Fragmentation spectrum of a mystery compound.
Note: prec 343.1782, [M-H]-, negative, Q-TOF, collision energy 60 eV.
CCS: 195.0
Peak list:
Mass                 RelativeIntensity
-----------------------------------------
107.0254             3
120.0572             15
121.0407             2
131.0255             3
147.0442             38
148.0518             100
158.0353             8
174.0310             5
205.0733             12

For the [M-H]- case the neutral comes to 343.1782 + 1.0073 = 344.1855 Da.
Formula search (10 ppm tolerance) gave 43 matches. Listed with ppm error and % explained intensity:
C11H24N10OS -0.1 ppm, 96%
C18H24N4O3 +1.8 ppm, 100%
C16H29N2O4P -3.0 ppm, 99%
C12H25N8O2P +4.8 ppm, 97%
C11H21FN10O2 +6.3 ppm, 97%
Fragment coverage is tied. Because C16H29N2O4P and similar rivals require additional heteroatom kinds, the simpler C18H24N4O3 is chosen (+1.8 ppm; RDBE 9).
Interpretation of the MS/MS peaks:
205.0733 C9H9N4O2-, loss of C9H14O
174.0310 C8H4N3O2-, loss of C10H19NO
158.0353 C8H4N3O-, loss of C10H19NO2
148.0518 C7H6N3O-, loss of C11H17NO2
120.0572 C6H6N3-, loss of C12H17NO3
The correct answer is 3-cyclohexyl-N-{[(2-oxo-2,3-dihydro-1H-1,3-benzodiazol-5-yl)carbamoyl]methyl}propanamide, C18H24N4O3, SMILES C1(CCC(=O)NCC(=O)Nc2ccc3[nH]c(=O)[nH]c3c2)CCCCC1.
